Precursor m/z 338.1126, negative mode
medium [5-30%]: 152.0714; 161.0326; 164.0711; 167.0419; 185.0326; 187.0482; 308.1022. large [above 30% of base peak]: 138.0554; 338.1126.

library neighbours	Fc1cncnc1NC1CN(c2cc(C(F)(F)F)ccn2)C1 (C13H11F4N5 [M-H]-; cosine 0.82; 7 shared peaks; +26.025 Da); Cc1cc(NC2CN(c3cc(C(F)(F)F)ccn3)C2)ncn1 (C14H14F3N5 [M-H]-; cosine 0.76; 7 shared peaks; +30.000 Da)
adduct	[M-H]-
candidate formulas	C16H16F3N3O2 (+1.2 ppm), C10H22Cl2F3N5 (-1.6 ppm), C13H18ClN7O2 (-3.5 ppm); 32 CHNOPSFCl formulas within 5 ppm
formula	C16H16F3N3O2
fragments	187.0482 C8H6F3N2-; 185.0326 C8H4F3N2-; 167.0419 C8H5F2N2-; 164.0711 C9H10NO2-; 161.0326 C6H4F3N2-; 152.0714 C8H10NO2-; 138.0554 C7H8NO2-
groups	amide; pyridine; furan; trifluoromethyl
smiles	Cc1cc(C(=O)NC2CN(c3cc(C(F)(F)F)ccn3)C2)c(C)o1
instrument	Orbitrap ID-X
collision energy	20% (normalized)
